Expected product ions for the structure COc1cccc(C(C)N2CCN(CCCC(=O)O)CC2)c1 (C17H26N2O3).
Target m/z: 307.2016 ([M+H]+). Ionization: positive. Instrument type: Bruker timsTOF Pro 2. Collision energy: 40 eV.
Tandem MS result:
major, over 30%: 135.0809 [C9H11O+]; 105.0702 [C8H9+]
moderate, 5 to 30%: 173.1285 [C8H17N2O2+]; 79.0546 [C6H7+]; 103.0545 [C8H7+]; 87.0442 [C4H7O2+]; 120.0571 [C8H8O+]; 112.0758 [C6H10NO+]; 155.1183 [C8H15N2O+]; 77.0387 [C6H5+]; 87.0918 [C4H11N2+]
minor, up to 5%: 84.0687 [C4H8N2+]; 91.0543 [C7H7+]
Ion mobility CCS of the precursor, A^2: 177.7
